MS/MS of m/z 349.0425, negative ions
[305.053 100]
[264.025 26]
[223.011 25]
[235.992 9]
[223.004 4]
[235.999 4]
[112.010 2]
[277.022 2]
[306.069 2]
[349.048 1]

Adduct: [M-H]-
Neutral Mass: 350.0492
Formula: C16H15ClN2O3S
Smiles: O=C(O)c1csc(CNC(=O)C2(c3cccc(Cl)c3)CCC2)n1
Instrument: Bruker timsTOF Pro 2
Collision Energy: 20 eV
Ccs: 186.8
